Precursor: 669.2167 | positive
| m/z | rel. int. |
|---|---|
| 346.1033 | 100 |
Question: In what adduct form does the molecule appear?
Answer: [2M+Na]+
Question: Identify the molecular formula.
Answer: C17H16F3NO2
Question: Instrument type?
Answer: Bruker timsTOF Pro 2
Question: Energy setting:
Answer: 20/40/60 eV combined
Question: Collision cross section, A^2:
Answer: 242.9
